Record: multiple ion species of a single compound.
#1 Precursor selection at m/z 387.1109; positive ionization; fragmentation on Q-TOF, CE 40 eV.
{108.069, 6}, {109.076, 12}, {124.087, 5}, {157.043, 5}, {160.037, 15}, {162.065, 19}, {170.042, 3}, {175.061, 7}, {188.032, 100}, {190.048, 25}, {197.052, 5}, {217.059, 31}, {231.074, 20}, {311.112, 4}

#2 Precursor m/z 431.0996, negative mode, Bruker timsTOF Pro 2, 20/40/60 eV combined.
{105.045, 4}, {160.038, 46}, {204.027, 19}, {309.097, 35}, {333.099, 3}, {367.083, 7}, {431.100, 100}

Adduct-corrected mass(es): 386.1036 from 387.1109 as [M+H]+; 386.1014 from 431.0996 as [M+HCOO]-.
Formula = C16H17F3N4O2S
Fragments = from the [M+H]+ precursor, 231.074 C10H10F3N2O+, 217.059 C9H8F3N2O+, 190.048 C8H7F3NO+, 188.032 C8H5F3NO+, 162.065 C8H8N3O+
Smiles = Cc1nc(C(F)(F)F)ccc1C(=O)N1CCS(=O)CC1c1cnn(C)c1
